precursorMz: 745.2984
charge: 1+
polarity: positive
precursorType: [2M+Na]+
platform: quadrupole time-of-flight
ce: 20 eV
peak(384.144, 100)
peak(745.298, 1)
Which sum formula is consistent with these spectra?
C20H19N5O2
Ion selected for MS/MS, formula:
C40H38N10NaO4+
